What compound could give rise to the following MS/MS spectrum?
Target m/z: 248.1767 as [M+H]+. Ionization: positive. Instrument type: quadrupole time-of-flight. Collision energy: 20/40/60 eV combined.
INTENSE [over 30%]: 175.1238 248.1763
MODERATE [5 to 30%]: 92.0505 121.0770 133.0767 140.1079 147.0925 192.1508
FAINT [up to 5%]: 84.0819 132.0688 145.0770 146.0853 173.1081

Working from [M+H]+: M = 248.1767 - 1.0073 = 247.1694 Da.
Formula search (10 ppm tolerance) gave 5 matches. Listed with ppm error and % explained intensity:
C11H22FN3O2 -0.7 ppm, 6%
C12H26NO2P -2.8 ppm, 6%
C13H26ClNO -3.5 ppm, 2%
C14H21N3O +3.9 ppm, 100%
C11H25N3OS -9.7 ppm, 6%
Of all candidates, C14H21N3O explains the product ions best (+3.9 ppm, RDBE 6).
Peak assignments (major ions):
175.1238 C11H15N2+, loss of C3H7NO
147.0925 C9H11N2+, loss of C5H11NO
133.0767 C8H9N2+, loss of C6H13NO
121.0770 C7H9N2+, loss of C7H13NO
92.0505 C6H6N+, loss of C8H16N2O
Q: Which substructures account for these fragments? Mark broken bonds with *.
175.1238 *C1CCCN(c2cccc(C)n2)C1
92.0505 *c1cccc(C)n1
Everything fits N-[1-(6-methylpyridin-2-yl)piperidin-3-yl]propanamide, C14H21N3O, SMILES CCC(=O)NC1CCCN(c2cccc(C)n2)C1.
